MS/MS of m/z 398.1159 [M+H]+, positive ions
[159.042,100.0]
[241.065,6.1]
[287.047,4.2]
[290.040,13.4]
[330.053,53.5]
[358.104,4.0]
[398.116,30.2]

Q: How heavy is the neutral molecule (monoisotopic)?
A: 397.1072
Q: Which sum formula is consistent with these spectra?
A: C18H18F3N3O2S
Q: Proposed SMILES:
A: c1(CNC(=O)c2csc(C(=O)NC3CCCC3)n2)cccc(C(F)(F)F)c1
Q: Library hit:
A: N2-CYCLOPENTYL-N4-{[3-(TRIFLUOROMETHYL)PHENYL]METHYL}-1,3-THIAZOLE-2,4-DICARBOXAMIDE
Q: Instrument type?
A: Orbitrap ID-X
Q: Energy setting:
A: NCE 20
